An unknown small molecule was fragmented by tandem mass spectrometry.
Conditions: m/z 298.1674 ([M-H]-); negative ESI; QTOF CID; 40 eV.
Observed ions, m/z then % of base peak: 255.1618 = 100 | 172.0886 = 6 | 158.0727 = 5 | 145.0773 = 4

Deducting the [M-H]- adduct from the precursor gives 298.1674 + 1.0073 = 299.1747 Da.
Even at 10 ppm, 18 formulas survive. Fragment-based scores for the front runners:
C16H21N5O +0.2 ppm, 100%
C8H25N7O3S +2.4 ppm, 97%
C16H26FNOS +9.2 ppm, 97%
The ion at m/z 145.0773 discriminates the candidates: C16H21N5O gives C9H9N2-, while C8H25N7O3S offers no subformula.
Best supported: C16H21N5O, mass error +0.2 ppm, RDBE 9.
Diagnostic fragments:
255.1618 C15H19N4-, loss of isocyanic acid (CHNO)
172.0886 C10H10N3-, loss of C6H10N2O
158.0727 C9H8N3-, loss of C7H12N2O
145.0773 C9H9N2-, loss of C7H11N3O
Candidate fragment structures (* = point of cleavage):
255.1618 *NCC1CCCCN1c1ncnc2c(C)cccc12
172.0886 *CN(*)c1ncnc2c(C)cccc12
158.0727 *N(*)c1ncnc2c(C)cccc12
145.0773 *c1ncnc2c(C)cccc12
Match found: C16H21N5O / Cc1cccc2c(N3CCCCC3CNC(N)=O)ncnc12
